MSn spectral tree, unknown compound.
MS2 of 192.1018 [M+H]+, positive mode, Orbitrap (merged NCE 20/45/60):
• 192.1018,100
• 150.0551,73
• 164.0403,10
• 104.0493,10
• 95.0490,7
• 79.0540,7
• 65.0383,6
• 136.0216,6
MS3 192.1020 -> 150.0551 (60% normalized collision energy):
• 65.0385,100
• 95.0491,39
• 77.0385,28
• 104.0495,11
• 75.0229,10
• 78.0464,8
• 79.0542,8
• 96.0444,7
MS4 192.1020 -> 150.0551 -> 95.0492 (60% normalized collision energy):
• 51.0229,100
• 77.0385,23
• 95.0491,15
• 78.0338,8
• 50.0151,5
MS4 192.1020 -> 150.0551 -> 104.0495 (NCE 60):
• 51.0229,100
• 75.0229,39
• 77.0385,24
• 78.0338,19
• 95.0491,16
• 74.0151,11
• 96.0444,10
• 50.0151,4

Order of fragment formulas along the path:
C11H14NO2+ -(C3H6)-> C8H8NO2+ -(C2HNO)-> C6H7O+
C11H14NO2+ -(C3H6)-> C8H8NO2+ -(CH2O2)-> C7H6N+
formula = C11H13NO2
smiles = C1CCCN1c1cccc(C(=O)O)c1
